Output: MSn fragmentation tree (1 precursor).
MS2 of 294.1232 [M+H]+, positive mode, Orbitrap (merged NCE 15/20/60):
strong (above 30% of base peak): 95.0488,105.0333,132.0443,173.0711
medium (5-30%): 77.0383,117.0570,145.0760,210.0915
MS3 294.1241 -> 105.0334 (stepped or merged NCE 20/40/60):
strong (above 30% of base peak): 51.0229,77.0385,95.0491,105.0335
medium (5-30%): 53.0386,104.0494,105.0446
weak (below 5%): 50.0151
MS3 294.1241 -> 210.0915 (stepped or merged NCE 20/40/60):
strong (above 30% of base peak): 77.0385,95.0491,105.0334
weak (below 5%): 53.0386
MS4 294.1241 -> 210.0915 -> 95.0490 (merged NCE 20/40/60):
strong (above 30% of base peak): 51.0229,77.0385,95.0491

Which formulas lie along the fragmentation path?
C17H16N3O2+ -(C10H11N3O)-> C7H5O+
C17H16N3O2+ -(C3H4N2O)-> C14H12NO+
FORMULA	C17H15N3O2
SMILES	c1(C)noc(C(NC(=O)c2ccccc2)c2ccccc2)n1
